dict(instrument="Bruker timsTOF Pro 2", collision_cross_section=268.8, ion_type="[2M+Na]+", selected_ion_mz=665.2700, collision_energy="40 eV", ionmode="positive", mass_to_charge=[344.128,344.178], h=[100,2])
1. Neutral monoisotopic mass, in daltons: 321.1399
2. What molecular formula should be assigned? C17H23NO3S
